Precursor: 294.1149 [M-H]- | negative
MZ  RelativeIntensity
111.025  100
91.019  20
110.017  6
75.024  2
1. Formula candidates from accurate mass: C15H18FNO4 (+0.6 ppm), C12H23Cl2N3O (+1.2 ppm), C10H22ClN5OS (-4.0 ppm), C13H15F2N5O (-7.8 ppm); 27 CHNOPSFCl formulas within 10 ppm
2. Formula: C15H18FNO4
3. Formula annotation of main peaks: 111.025 C6H4FO-; 110.017 C6H3FO-; 91.019 C6H3O-
4. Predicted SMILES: CCC(Oc1ccccc1F)C(=O)N1CCCC1C(=O)O
5. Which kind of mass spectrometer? Bruker timsTOF Pro 2
6. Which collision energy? 60 eV
7. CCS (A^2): 168.6
